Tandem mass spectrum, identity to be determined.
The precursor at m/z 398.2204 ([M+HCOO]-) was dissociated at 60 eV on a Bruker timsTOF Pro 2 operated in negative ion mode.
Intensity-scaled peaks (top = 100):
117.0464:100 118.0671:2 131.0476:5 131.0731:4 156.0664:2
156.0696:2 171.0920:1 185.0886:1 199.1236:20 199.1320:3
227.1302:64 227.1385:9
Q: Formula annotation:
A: C20H27N5O
Q: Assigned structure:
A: O=C(Nc1ccc(-c2nnc3n2CCCCC3)cc1)NC1CCCCC1
